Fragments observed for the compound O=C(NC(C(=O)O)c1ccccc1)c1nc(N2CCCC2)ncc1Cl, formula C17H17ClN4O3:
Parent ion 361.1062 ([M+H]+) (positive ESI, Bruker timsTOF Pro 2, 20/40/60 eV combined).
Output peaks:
strong (>30%): 140.002 182.049 361.107
medium (5-30%): 79.055 107.050 112.991 128.002 135.045 227.070 315.102
weak (<5%): 77.040 184.064
CCS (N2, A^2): 187.2
